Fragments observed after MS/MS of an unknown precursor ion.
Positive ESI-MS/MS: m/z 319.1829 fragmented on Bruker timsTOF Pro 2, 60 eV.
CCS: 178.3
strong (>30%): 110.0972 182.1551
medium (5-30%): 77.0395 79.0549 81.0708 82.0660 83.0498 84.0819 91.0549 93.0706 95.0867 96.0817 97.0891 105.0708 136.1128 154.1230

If [M+H]+ is correct, the neutral compound is 319.1829 - 1.0073 = 318.1756 Da.
27 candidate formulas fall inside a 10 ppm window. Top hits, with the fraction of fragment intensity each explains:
C15H24F2N2O3 +0.4 ppm, 100%
C18H26N2OS -3.0 ppm, 100%
C18H23FN2O2 +4.0 ppm, 100%
C21H22N2O +7.6 ppm, 100%
In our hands C18H23FN2O2 and C21H22N2O covered the product ions equally; we went with C18H23FN2O2 (+4.0 ppm, RDBE 8).
Proposed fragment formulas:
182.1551 C11H20NO+, loss of C7H4FNO
154.1230 C9H16NO+, loss of C9H8FNO
110.0972 C7H12N+, loss of C11H12FNO2
96.0817 C6H10N+, loss of C12H14FNO2
81.0708 C6H9+, loss of C12H15FN2O2
Fragment-to-structure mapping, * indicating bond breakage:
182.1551 *CN1CCCC(CC2CCOC2)C1
110.0972 *CC1CCCN(C*)C1
Structure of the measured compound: 6-fluoro-2-({3-[(oxolan-3-yl)methyl]piperidin-1-yl}methyl)-1,3-benzoxazole, C18H23FN2O2, Fc1ccc2nc(CN3CCCC(CC4CCOC4)C3)oc2c1.
